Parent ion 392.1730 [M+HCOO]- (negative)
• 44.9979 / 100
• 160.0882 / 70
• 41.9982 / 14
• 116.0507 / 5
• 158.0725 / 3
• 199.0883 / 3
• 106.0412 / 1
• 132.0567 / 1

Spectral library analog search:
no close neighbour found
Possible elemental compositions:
C20H21N5O (+0.5 ppm), C12H22F5N5O (+1.0 ppm), C15H21F4N5 (+4.3 ppm); 20 CHNOPSFCl formulas within 5 ppm
What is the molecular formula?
C20H21N5O
Connectivity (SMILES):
n1c(C)cc2ncc(CCCNC(=O)Cn3ccc4ccccc43)cn12
Instrument:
Orbitrap ID-X
CE:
60% (normalized)
